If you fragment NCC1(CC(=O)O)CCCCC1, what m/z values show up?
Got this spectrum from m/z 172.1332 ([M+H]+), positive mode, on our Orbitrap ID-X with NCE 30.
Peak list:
- ABUNDANT: 154.123 [C9H16NO+], 137.096 [C9H13O+], 55.018 [C3H3O+]
- LESS ABUNDANT: 172.134 [C9H18NO2+], 119.086 [C9H11+], 109.101 [C8H13+], 95.085 [C7H11+], 67.054 [C5H7+]
